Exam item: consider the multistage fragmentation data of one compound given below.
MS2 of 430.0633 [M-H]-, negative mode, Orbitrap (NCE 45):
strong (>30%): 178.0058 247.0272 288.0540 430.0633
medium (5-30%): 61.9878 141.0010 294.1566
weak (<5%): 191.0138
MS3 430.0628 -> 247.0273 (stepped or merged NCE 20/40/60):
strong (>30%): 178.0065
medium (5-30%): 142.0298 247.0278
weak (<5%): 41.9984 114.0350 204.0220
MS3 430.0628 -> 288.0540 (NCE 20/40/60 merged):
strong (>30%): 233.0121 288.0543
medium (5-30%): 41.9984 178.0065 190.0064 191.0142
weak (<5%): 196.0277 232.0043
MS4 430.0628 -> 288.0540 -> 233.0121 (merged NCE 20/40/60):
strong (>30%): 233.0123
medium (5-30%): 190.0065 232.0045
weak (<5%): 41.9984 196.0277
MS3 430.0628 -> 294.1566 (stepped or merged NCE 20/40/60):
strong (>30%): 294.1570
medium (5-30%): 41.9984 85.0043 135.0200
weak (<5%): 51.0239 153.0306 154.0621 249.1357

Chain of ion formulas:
C20H17ClN3O4S- -(C8H9NO2S)-> C12H8ClN2O2-
C20H17ClN3O4S- -(C6H6O2S)-> C14H11ClN3O2- -(C3H5N)-> C11H6ClN2O2-
1. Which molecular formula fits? C20H18ClN3O4S
2. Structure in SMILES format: O=C(c1cc(=O)[nH]c2ccc(Cl)cc12)N1CCN(S(=O)(=O)c2ccccc2)CC1
